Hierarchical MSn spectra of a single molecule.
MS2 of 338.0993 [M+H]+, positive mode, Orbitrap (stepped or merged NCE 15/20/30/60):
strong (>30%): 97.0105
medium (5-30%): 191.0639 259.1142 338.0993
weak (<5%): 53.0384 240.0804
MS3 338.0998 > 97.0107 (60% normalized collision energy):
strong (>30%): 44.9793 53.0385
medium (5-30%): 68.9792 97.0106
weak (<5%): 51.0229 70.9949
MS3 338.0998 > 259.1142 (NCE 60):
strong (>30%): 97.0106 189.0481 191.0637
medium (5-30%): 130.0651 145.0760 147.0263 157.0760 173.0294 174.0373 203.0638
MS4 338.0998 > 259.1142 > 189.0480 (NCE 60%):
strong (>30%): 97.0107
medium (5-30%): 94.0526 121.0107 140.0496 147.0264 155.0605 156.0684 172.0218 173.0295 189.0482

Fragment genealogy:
C15H20N3O2S2+ -(C10H15N3O2S)-> C5H5S+
C15H20N3O2S2+ -(CH3O2S)-> C14H17N3S+ -(C4H8N)-> C10H9N2S+
1. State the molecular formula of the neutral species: C15H19N3O2S2
2. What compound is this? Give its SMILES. CS(=O)(=O)c1ccc(N2CCN(Cc3cccs3)CC2)nc1
